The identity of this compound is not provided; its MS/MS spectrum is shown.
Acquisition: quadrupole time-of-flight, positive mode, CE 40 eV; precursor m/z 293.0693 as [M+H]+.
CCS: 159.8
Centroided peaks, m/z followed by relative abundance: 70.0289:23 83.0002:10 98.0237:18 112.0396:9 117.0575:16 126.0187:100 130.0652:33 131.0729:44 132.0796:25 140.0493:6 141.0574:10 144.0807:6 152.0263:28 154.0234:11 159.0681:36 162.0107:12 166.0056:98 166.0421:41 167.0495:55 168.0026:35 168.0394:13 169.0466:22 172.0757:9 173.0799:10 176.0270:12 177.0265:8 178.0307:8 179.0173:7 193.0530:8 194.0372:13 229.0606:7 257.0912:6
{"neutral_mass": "292.0615", "precursor_ion": "C14H14ClN2O3+", "fragments": "166.0056 C8H5ClNO+, 131.0729 C9H9N+, 126.0187 C5H4NO3+", "formula": "C14H13ClN2O3", "rdbe": "9", "groups": "amide; methoxy; benzene ring; aryl chloride", "smiles": "COc1cc(C(=O)N2CCCc3cccc(Cl)c32)on1"}
